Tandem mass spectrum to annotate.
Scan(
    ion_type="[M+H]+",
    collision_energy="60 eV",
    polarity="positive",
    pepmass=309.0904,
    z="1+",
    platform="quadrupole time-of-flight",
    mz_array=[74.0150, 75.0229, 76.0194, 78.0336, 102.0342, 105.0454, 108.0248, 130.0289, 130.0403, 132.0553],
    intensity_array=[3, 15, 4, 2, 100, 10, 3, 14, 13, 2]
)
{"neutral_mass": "308.0822", "precursor_ion": "C15H10FN6O+", "fragments": "130.0289 C8H4NO+; 102.0342 C7H4N+; 75.0229 C6H3+", "formula": "C15H9FN6O", "rdbe": "14", "groups": "amide; nitrile; benzene ring; aryl fluoride", "smiles": "N#Cc1ccc(C(=O)Nc2cc(-n3cnnn3)ccc2F)cc1", "name": "4-cyano-N-[2-fluoro-5-(1H-1,2,3,4-tetrazol-1-yl)phenyl]benzamide"}
